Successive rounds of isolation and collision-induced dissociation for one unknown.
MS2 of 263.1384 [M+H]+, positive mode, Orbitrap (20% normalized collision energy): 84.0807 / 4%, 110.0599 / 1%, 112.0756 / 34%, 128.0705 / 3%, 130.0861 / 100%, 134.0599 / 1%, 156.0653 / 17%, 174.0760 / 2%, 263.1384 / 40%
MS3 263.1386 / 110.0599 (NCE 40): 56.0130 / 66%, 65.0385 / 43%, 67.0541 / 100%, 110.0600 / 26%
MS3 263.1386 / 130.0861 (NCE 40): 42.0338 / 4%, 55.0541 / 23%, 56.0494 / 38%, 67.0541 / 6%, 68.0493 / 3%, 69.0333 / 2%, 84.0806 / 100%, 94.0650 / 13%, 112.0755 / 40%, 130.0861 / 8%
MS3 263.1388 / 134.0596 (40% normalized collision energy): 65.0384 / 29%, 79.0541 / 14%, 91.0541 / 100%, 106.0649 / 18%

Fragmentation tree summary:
C14H19N2O3+, minus C8H11NO2 gives C6H8NO+
C14H19N2O3+, minus C8H7NO gives C6H12NO2+
C14H19N2O3+, minus C6H11NO2 gives C8H8NO+
What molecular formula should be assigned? C14H18N2O3
Deduced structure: OC(=O)C1CCN(C(=O)Nc2cccc(C)c2)CC1
